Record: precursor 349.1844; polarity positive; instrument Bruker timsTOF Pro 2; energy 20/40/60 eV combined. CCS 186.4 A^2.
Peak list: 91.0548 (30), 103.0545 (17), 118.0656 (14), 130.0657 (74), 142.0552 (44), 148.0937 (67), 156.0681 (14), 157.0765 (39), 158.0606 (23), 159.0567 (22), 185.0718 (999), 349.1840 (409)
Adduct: [M+H]+
Formula: C18H22F2N4O
Name: N-[1-(2,2-difluoroethyl)piperidin-4-yl]-1-(2-methylphenyl)-1H-pyrazole-4-carboxamide
Smiles: Cc1ccccc1-n1cc(C(=O)NC2CCN(CC(F)F)CC2)cn1
